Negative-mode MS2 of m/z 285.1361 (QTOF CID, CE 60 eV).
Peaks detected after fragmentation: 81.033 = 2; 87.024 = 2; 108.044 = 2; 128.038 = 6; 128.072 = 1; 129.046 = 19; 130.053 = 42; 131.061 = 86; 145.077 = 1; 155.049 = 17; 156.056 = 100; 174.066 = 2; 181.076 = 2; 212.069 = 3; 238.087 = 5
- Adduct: [M-H]-
- Neutral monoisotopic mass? 286.1430
- Ion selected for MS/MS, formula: C15H17N4O2-
- Fragment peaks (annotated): 156.056 C9H6N3-; 131.061 C8H7N2-; 130.053 C8H6N2-; 129.046 C8H5N2-; 128.038 C8H4N2-
- Annotation, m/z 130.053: C8H6N2-
- m/z 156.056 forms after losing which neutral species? C6H11NO2
- What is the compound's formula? C15H18N4O2
- Total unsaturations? 9
- Which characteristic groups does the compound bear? amide, benzene ring, piperidine, pyrazole
- Connectivity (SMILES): Cc1cc(C(=O)N2CCCCC2C(N)=O)c2n[nH]cc2c1
